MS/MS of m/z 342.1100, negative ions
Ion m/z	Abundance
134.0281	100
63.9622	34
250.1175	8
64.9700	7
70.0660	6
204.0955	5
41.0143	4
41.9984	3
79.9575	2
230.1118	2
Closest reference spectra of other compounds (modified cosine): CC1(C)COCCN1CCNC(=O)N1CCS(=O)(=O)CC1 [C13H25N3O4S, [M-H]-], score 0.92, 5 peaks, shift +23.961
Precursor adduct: [M-H]-
Computed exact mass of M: 343.1177
So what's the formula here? C12H20F3N3O3S
In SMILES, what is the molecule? O=C(NCC1CCN(CC(F)(F)F)C1)N1CCS(=O)(=O)CC1
MS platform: Orbitrap ID-X
CE: NCE 30%
